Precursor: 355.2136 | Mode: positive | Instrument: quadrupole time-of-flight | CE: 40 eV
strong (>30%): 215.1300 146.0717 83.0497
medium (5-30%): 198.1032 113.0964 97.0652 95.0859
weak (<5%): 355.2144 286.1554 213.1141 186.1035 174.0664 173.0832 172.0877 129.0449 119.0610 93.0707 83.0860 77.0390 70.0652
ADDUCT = [M+H]+
FORMULA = C20H26N4O2
SMILES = CC(C(=O)Nc1nc2ccccc2nc1N1CCCC1)C1CCOCC1
